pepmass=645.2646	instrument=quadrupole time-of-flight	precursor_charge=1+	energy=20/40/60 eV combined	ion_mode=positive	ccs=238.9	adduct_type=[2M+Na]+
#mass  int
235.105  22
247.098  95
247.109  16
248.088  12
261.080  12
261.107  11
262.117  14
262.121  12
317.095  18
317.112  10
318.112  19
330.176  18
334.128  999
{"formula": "C16H17N5O2", "fragments": "334.128 C16H17N5NaO2+, 247.098 C15H11N4+", "groups": "amide; alcohol; pyridine; pyrimidine", "smiles": "NC(=O)C1(O)CN(c2nc(-c3ccccn3)nc3c2CCC3)C1"}
